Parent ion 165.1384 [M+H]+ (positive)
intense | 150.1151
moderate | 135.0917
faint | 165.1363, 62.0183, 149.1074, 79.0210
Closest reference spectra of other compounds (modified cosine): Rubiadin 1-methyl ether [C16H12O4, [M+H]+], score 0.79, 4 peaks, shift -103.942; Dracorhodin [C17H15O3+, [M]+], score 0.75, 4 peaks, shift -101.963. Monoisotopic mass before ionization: 164.1313. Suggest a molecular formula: C10H16N2. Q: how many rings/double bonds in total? 4. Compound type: Amines. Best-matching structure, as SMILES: CN(C)c1ccc(N(C)C)cc1. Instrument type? Orbitrap ID-X. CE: NCE 30.
